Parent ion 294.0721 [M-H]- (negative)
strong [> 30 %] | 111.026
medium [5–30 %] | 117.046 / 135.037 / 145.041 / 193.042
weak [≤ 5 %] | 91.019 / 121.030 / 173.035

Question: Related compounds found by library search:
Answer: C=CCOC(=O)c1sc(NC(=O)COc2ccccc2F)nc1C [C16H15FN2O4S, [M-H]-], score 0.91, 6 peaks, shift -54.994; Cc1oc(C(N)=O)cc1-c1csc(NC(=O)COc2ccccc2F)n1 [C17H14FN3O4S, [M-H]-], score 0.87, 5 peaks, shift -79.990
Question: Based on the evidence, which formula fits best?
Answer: C13H14FN3O2S
Question: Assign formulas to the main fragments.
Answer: 111.026 C6H4FO-
Question: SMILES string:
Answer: c1(NC(=O)COc2ccccc2F)nnc(C(C)C)s1
Question: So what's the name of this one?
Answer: 2-(2-fluorophenoxy)-N-[5-(propan-2-yl)-1,3,4-thiadiazol-2-yl]acetamide
Question: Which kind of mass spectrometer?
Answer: Bruker timsTOF Pro 2
Question: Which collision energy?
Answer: 40 eV
Question: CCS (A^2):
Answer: 170.9
